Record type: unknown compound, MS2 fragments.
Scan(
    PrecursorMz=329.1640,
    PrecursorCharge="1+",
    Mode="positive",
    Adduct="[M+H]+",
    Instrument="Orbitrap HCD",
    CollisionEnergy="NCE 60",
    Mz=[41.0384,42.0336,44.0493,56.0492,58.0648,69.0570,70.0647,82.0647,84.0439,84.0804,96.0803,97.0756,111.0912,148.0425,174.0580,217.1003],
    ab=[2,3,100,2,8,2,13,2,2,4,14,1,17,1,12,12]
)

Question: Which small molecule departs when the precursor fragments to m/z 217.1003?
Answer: C5H8N2O
Question: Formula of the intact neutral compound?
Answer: C14H24N4O3S
Question: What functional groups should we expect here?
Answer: tertiary amine; sulfonamide; piperidine
Question: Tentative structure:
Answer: CC(C)c1noc(CN2CCC(NS(=O)(=O)C3CC3)CC2)n1
